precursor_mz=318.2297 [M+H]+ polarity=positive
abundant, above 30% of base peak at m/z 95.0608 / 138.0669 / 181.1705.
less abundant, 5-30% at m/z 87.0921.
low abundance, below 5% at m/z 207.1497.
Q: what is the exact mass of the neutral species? 317.2216. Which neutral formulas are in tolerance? C17H27N5O (+2.7 ppm), C12H27F4N5 (+6.8 ppm), C14H31N5OS (-7.9 ppm); 8 CHNOPSFCl formulas within 10 ppm. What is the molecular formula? C17H27N5O. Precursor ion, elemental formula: C17H28N5O+. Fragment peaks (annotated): 181.1705 C11H21N2+; 138.0669 C6H8N3O+; 95.0608 C5H7N2+; 87.0921 C4H11N2+. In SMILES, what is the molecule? Cn1ccnc1CNC(=O)N1CCN(C2CC3CCC2C3)CC1. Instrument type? Bruker timsTOF Pro 2. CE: 40 eV. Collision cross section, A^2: 186.6.
